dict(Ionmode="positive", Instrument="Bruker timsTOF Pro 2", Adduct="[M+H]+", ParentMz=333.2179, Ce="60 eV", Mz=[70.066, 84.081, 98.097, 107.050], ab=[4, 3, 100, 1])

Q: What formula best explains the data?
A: C19H28N2O3
Q: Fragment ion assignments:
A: 98.097 C6H12N+, 70.066 C4H8N+
Q: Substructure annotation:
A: amide, tertiary amine, benzene ring, piperidine
Q: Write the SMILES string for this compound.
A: CN1CCC(Oc2ccc(CNC(=O)CC3CCCO3)cc2)CC1
Q: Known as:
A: N-({4-[(1-methylpiperidin-4-yl)oxy]phenyl}methyl)-2-(oxolan-2-yl)acetamide
